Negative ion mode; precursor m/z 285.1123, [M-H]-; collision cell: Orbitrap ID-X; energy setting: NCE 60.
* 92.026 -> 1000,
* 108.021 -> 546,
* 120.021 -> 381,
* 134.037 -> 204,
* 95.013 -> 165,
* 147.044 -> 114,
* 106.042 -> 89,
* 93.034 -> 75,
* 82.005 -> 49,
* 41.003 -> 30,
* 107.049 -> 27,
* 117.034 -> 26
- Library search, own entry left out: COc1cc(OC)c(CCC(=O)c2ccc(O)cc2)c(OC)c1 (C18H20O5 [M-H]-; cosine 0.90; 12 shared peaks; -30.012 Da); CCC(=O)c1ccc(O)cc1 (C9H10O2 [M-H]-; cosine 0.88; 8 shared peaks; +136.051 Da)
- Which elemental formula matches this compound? C17H18O4
- Key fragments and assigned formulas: 147.044 C9H7O2-; 134.037 C8H6O2-; 120.021 C7H4O2-; 106.042 C7H6O-; 92.026 C6H4O-
- Index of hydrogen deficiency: 9
- What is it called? Cochinchinenin A
- Give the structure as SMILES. COc1cccc(OC)c1CCC(=O)c1ccc(O)cc1
